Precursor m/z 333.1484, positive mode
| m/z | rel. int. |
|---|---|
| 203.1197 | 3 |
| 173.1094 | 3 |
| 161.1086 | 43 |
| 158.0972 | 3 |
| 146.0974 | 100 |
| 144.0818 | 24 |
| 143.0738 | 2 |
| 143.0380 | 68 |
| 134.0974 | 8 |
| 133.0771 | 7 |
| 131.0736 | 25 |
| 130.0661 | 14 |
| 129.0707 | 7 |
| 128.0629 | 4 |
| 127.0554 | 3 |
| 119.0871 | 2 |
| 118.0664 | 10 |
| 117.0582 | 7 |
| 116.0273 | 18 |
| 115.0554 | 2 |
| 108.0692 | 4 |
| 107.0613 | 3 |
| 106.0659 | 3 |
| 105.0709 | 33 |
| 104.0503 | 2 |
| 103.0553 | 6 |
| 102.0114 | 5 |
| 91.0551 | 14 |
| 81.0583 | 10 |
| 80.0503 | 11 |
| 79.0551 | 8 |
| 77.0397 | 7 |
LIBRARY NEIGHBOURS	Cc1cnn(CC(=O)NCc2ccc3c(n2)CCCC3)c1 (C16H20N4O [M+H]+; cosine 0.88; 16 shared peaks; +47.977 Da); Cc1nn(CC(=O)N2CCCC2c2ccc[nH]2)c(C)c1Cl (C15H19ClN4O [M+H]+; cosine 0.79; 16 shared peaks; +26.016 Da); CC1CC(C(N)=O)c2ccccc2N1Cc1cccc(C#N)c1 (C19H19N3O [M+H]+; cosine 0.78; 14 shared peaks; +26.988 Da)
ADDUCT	[M+H]+
CANDIDATE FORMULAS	C17H21ClN4O (+2.2 ppm), C15H25FN2OS2 (+5.7 ppm), C11H20N6O6 (-10.0 ppm); 58 CHNOPSFCl formulas within 10 ppm
FORMULA	C17H21ClN4O
FRAGMENTS	146.0974 C10H12N+, 144.0818 C10H10N+, 143.0380 C6H8ClN2+, 134.0974 C9H12N+, 131.0736 C9H9N+, 130.0661 C9H8N+, 118.0664 C8H8N+, 80.0503 C5H6N+
RDBE	9
GROUPS	amide, pyridine, pyrazole, aryl chloride
SMILES	c12ccc(CNC(=O)Cn3nc(C)c(Cl)c3C)nc1CCCC2
NAME	2-(4-chloro-3,5-dimethyl-1H-pyrazol-1-yl)-N-[(5,6,7,8-tetrahydroquinolin-2-yl)methyl]acetamide
INSTRUMENT	Bruker timsTOF Pro 2
COLLISION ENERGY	60 eV
CCS	183.4
